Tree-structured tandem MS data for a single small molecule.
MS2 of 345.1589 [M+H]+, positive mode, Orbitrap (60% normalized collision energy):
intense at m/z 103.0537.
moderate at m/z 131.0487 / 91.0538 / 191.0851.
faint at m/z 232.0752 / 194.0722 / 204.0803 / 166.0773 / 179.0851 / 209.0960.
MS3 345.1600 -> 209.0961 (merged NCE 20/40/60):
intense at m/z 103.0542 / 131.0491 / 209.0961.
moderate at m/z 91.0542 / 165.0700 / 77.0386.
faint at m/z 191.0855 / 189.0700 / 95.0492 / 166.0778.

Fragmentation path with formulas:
C22H21N2O2+ -(C7H8N2O)-> C15H13O+
1. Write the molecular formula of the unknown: C22H20N2O2
2. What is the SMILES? NC(=O)c1ccccc1NC(=O)c1ccccc1CCc1ccccc1
